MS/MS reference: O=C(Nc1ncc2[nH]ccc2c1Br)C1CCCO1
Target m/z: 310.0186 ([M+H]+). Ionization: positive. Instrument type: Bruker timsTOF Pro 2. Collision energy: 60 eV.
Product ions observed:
strong (>30%): 106.053 116.037 [C7H4N2+] 133.064 194.956 [C7H4BrN2+]
medium (5-30%): 71.050 [C4H7O+] 79.043 [C5H5N+] 89.027 105.044 117.044 [C7H5N2+] 144.055 [C8H6N3+] 159.043 170.071 [C10H8N3+] 211.981 [C7H7BrN3+] 263.978 [C10H7BrN3O+]
CCS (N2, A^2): 157.1
